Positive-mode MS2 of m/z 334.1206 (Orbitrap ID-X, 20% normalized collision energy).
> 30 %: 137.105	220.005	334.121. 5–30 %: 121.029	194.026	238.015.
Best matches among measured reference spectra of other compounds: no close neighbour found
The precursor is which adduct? [M+Na]+
Formula: C14H21N3O3S
Product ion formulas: 220.005 C8H7NNaO3S+; 137.105 C6H14N2Na+
Likely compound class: Benzene and substituted derivatives / Benzenesulfonamides
Contained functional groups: sulfonamide; urea; benzene ring
Compound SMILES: Cc1ccc(S(=O)(=O)NC(=O)NN2CCCCCC2)cc1
Identify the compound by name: tolazamide
